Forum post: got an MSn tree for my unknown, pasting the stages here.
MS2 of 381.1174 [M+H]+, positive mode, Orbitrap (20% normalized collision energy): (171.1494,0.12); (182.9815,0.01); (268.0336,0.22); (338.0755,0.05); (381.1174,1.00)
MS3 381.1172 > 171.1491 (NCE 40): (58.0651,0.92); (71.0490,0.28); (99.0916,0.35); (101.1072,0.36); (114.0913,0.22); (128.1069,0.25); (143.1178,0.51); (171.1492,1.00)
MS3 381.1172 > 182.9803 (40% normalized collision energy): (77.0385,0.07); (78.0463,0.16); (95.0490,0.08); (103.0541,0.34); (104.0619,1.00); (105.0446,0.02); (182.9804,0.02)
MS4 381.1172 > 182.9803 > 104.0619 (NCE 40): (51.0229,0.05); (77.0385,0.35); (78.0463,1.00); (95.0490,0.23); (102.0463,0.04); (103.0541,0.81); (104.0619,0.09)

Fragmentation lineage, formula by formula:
C18H26BrN2O2+ -(C9H7BrO)-> C9H19N2O+
C18H26BrN2O2+ -(C10H18N2O2)-> C8H8Br+ -(Br)-> C8H8+
Question: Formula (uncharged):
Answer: C18H25BrN2O2
Question: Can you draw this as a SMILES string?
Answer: O=C(CCc1ccccc1Br)N1CCCN(C2CCOC2)CC1
